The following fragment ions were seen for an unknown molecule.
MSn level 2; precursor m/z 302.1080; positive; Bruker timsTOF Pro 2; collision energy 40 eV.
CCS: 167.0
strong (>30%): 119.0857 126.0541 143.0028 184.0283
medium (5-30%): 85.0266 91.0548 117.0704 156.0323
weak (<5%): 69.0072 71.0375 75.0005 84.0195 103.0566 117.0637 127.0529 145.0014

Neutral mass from [M+H]+: 302.1080 - 1.0073 = 301.1007 Da.
Accurate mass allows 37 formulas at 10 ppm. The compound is C14H15N5OS (+3.3 ppm, 10 rings plus double bonds).
Fragment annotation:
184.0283 C5H6N5OS+, loss of C9H10
156.0323 C4H6N5S+, loss of C10H10O
119.0857 C9H11+, loss of C5H5N5OS
117.0704 C9H9+, loss of C5H7N5OS
91.0548 C7H7+, loss of C7H9N5OS; benzyl/tropylium
Here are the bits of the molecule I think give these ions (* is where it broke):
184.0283 *Sc1nnc2nc(O)c(C)nn12
119.0857 *C(C)c1cccc(C)c1
117.0704 *C(C)c1cccc(C)c1
91.0548 *c1cccc(C)c1
Confirmed: Cc1cccc(C(C)Sc2nnc3nc(O)c(C)nn23)c1 (C14H15N5OS).
